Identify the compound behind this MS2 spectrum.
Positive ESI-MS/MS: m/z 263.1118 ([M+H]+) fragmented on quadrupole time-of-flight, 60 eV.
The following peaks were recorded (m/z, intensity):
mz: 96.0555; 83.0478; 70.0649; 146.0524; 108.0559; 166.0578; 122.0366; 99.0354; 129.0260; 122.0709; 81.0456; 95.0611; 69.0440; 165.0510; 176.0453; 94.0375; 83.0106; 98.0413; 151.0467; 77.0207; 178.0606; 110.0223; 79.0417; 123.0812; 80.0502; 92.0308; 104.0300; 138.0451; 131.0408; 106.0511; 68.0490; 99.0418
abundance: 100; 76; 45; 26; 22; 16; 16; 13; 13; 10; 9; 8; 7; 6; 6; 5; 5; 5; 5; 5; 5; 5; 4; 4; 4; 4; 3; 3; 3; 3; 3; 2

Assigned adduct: [M+H]+. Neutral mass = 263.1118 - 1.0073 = 262.1045 Da.
The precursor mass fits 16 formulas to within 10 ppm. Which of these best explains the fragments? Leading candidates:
C10H13F3N4O +1.4 ppm, 97%
C8H10N10O +2.4 ppm, 91%
C13H12F2N4 +5.8 ppm, 90%
C10H16F2N4S -7.1 ppm, 91%
Best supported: C10H13F3N4O, mass error +1.4 ppm, RDBE 5.
Consistent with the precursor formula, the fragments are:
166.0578 C5H7F3N3+, loss of C5H7NO
146.0524 C5H6F2N3+, loss of C5H8FNO
122.0366 C5H4N3O+, loss of C5H10F3N
108.0559 C5H6N3+, loss of C5H8F3NO
96.0555 C4H6N3+, loss of C6H8F3NO
83.0478 C5H7O+, loss of C5H7F3N4
70.0649 C4H8N+, loss of C6H6F3N3O
Assign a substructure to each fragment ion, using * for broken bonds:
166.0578 *Nc1ccn(CC(F)(F)F)n1
96.0555 *Cn1ccc(N*)n1
70.0649 *CNC1CC1
Answer: C10H13F3N4O, N(C(=O)CNC1CC1)c1ccn(CC(F)(F)F)n1
